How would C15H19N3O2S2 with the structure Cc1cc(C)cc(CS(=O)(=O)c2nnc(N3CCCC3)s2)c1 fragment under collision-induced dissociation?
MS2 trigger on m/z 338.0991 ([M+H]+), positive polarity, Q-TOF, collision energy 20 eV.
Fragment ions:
**STRONG [>30%]** 119.0863 [C9H11+] / 274.1377 / 338.1004 [C15H20N3O2S2+]
**MEDIUM [5-30%]** 97.0767
